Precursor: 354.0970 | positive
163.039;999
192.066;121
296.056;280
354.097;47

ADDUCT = [M+H]+
CANDIDATE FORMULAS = C19H15NO6 (-0.6 ppm), C13H16FN7S2 (+1.3 ppm), C17H15ClF3N3 (-2.7 ppm), C11H23Cl2F2N3OS (-2.8 ppm), C20H19NOS2 (-3.1 ppm); 48 CHNOPSFCl formulas within 5 ppm
FORMULA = C19H15NO6
FRAGMENTS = 296.056 C16H10NO5+; 192.066 C10H10NO3+; 163.039 C9H7O3+
CLASS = Coumarins and derivatives / Hydroxycoumarins
GROUPS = ketone; nitro; benzene ring
SMILES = CC(=O)CC(c1ccc([N+](=O)[O-])cc1)c1c(O)c2ccccc2oc1=O
NAME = Acenocoumarol
INSTRUMENT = Orbitrap ID-X
COLLISION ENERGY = NCE 20%
